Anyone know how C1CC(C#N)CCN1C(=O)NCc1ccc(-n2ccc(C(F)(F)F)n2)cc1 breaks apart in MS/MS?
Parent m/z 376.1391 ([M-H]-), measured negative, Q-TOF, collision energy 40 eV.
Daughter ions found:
# Large, >30%
211.048 [C10H6F3N2-]
# Medium, 5-30%
107.060 [C6H7N2-]	107.064	135.015	135.019 [C4H2F3N2-]	266.052	266.062
# Small, <5%
171.056	236.041	266.059
Collision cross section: 196.1
